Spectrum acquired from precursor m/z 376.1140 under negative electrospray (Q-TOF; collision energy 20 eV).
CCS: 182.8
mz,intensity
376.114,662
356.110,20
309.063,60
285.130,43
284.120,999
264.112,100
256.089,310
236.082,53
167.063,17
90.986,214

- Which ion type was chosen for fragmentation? [M-H]-
- Monoisotopic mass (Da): 377.1209
- Formula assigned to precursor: C18H19FN3O3S-
- Main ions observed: 284.120 C16H15FN3O-; 256.089 C14H11FN3O-; 90.986 C2H3O2S-
- Any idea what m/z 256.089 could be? C14H11FN3O-
- Loss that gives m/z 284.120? C2H4O2S
- Which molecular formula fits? C18H20FN3O3S
- How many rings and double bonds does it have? 10
- Annotated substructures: amide; aniline nitrogen; benzene ring; pyridine; aryl fluoride
- SMILES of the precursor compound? CC1(C)CN(C(=O)c2cccnc2Nc2ccccc2F)CCS1(=O)=O
- What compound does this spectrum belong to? 4-{2-[(2-fluorophenyl)amino]pyridine-3-carbonyl}-2,2-dimethyl-1lambda6-thiomorpholine-1,1-dione
